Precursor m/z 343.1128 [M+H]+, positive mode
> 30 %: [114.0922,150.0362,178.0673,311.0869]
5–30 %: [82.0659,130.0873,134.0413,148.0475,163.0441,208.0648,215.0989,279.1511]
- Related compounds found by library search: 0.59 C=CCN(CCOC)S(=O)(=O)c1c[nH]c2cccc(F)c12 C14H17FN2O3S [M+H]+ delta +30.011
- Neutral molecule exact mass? 342.1050
- Write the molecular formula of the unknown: C15H19FN2O4S
- What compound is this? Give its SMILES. COCC1CC(OC)CN1S(=O)(=O)c1c[nH]c2cccc(F)c12
- MS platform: Bruker timsTOF Pro 2
- Energy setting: stepped 20/40/60 eV
- Collision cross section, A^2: 167.0
